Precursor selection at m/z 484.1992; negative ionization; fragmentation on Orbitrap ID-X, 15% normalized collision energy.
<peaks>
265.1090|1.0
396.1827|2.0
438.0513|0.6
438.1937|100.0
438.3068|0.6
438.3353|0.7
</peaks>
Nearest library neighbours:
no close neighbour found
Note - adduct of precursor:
[M+HCOO]-
Which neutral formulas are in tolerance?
C26H25N5O2 (+0.4 ppm), C22H30FNO7 (+0.8 ppm), C21H33F4NS2 (+4.4 ppm); 65 CHNOPSFCl formulas within 5 ppm
MolecularFormula:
C26H25N5O2
Can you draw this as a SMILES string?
n1(C)nc(C)c2c(C(=O)NC3CCN(C(C)=O)c4ccccc43)cc(-c3ccccc3)nc21
